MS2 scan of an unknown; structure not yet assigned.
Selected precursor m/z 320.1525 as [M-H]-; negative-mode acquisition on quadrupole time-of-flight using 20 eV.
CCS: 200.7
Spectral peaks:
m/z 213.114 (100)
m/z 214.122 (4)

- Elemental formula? C18H19N5O
- Which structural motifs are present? amide, benzene ring, pyrrolidine
- Output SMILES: Cc1[nH]ccc1C(=O)N1CCCC1c1nc(-c2ccccc2)n[nH]1
